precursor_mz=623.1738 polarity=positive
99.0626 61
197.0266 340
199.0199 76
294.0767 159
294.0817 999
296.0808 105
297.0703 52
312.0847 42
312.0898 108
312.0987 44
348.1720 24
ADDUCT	[2M+H]+
NEUTRAL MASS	311.0827
FORMULA	C14H17NO5S
PRECURSOR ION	C28H35N2O10S2+
SMILES	CCS(=O)(=O)c1cccc(C(=O)NC2CC(C(=O)O)C2)c1
INSTRUMENT	Bruker timsTOF Pro 2
COLLISION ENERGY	40 eV
CCS	237.2
